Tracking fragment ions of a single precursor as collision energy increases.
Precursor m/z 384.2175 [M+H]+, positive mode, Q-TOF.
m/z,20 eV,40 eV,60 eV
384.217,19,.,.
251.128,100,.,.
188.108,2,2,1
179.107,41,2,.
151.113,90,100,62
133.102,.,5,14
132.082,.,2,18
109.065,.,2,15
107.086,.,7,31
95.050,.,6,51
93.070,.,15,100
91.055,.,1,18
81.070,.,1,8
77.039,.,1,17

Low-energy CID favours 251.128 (C14H19O4+), whereas high-energy CID favours 93.070 (C7H9+).
Main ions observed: 251.128 C14H19O4+, 179.107 C11H15O2+, 151.113 C10H15O+, 133.102 C10H13+, 132.082 C9H10N+, 109.065 C7H9O+, 107.086 C8H11+, 95.050 C6H7O+. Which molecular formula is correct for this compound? C23H29NO4. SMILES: CC(OC(=O)C12CC3CC(CC(O)(C3)C1)C2)C(=O)N1CCCc2ccccc21.
